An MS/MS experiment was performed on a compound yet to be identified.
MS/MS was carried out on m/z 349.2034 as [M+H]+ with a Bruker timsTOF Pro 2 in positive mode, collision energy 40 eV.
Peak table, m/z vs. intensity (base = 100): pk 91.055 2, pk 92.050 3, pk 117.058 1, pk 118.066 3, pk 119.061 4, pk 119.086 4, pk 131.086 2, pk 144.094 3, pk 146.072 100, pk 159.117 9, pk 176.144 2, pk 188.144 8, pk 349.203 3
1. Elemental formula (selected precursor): C21H25N4O+
2. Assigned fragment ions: 188.144 C13H18N+; 159.117 C12H15+; 146.072 C8H8N3+
3. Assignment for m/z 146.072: C8H8N3+
4. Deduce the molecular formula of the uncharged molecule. C21H24N4O
5. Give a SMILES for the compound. Cc1cc(C)cc(C2CCN(C(=O)Cn3ncc4cc(C)cnc43)C2)c1
